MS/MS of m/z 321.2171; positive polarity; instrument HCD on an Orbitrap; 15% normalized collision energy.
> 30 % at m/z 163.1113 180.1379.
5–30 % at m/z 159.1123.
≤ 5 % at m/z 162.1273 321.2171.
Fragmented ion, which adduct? [M+H]+
Which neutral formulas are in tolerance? C16H30F2N2S (+0.1 ppm), C18H28N2O3 (-0.5 ppm), C13H29ClN6O (+2.1 ppm), C11H28N8OS (-2.7 ppm), C18H31ClF2 (+5.0 ppm); 8 CHNOPSFCl formulas within 5 ppm
Formula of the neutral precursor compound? C18H28N2O3
Proposed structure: Cc1cc2c(o1)CC(C)(C)CC2NC(=O)NC1CCC(O)CC1
